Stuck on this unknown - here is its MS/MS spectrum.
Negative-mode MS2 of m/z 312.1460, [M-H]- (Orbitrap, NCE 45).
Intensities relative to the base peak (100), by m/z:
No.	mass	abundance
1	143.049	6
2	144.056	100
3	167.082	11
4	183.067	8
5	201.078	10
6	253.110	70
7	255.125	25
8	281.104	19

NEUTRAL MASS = 313.1539
PRECURSOR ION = C16H18N5O2-
FRAGMENTS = 281.104 C15H13N4O2-, 255.125 C14H15N4O-, 253.110 C14H13N4O-, 167.082 C8H11N2O2-, 144.056 C8H6N3-
NEUTRAL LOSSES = CH5N (methylamine) to 281.104
FORMULA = C16H19N5O2
RDBE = 10
GROUPS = amide, benzene ring, piperidine
SMILES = CNC(=O)C1CCCCN1C(=O)c1cccc(-c2ncn[nH]2)c1
